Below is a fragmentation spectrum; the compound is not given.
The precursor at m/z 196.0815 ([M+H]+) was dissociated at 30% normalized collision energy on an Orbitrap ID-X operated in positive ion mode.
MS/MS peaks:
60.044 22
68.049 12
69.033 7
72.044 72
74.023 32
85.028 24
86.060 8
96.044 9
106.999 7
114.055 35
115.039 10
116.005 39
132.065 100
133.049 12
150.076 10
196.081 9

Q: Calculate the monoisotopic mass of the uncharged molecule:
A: 195.0743
Q: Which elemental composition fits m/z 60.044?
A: C2H6NO+
Q: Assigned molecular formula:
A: C6H13NO6
Q: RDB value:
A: 1
Q: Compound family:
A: Organic acids and derivatives / Carboxylic acids and derivatives
Q: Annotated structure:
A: NC(C(=O)O)C(O)C(O)C(O)CO
Q: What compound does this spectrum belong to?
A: D-Glucosaminic acid
Q: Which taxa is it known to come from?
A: Phaseolus vulgaris
